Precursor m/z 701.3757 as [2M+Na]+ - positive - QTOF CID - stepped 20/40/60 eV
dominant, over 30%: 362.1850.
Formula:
C20H25N3O2
Annotate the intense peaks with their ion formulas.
362.1850 C20H25N3NaO2+
